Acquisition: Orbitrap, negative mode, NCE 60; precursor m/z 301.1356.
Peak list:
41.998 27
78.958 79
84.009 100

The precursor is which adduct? [M-H]-. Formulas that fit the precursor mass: C17H19FN2O2 (-0.6 ppm), C9H21ClF2N6O (-1.5 ppm), C9H23FN4O4S (+1.6 ppm), C20H18N2O (+3.2 ppm), C11H25Cl2FN4 (-3.8 ppm); 16 CHNOPSFCl formulas within 5 ppm. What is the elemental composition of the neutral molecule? C17H19FN2O2. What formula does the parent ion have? C17H18FN2O2-. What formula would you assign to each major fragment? 84.009 C3H2NO2-; 41.998 CNO-. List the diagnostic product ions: 41.998 = cyanate. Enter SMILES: O=C(NCc1ccc(F)cc1)NCC(O)Cc1ccccc1.
